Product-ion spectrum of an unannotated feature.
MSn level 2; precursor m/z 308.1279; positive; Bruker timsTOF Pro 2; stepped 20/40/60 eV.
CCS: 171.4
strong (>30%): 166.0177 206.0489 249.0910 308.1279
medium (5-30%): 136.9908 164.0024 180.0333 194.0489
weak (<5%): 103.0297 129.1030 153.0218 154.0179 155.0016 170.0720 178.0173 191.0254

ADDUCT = [M+H]+
NEUTRAL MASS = 307.1200
FORMULA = C14H18ClN5O
GROUPS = amide, tertiary amine, aniline nitrogen, nitrile, pyridine, aryl chloride
SMILES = CNC(=O)CN1CCCN(c2ncc(C#N)cc2Cl)CC1
NAME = 2-[4-(3-chloro-5-cyanopyridin-2-yl)-1,4-diazepan-1-yl]-N-methylacetamide
